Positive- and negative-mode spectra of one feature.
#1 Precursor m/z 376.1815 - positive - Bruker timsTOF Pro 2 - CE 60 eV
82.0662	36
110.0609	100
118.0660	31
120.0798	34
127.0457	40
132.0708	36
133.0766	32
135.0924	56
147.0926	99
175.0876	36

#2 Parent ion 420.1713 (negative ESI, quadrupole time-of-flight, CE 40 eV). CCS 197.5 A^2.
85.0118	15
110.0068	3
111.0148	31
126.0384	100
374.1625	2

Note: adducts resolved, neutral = 375.1742 from 376.1815 as [M+H]+; 375.1731 from 420.1713 as [M+HCOO]-.
FORMULA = C18H25N5O2S
FRAGMENTS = from the [M+H]+ precursor, 175.0876 C10H11N2O+; 147.0926 C9H11N2+; 135.0924 C8H11N2+; 127.0457 C6H9NS+; 110.0609 C6H8NO+
SMILES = Cc1nc(C)c(CC(=O)NCC2CC(=O)N(C)C2c2cnn(C)c2C)s1
